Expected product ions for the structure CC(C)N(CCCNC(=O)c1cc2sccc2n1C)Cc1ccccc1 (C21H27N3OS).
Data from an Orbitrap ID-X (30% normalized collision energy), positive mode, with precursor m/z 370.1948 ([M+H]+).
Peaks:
m/z 143.117 (53) m/z 164.016 (120) m/z 221.074 (1000) m/z 370.195 (78)
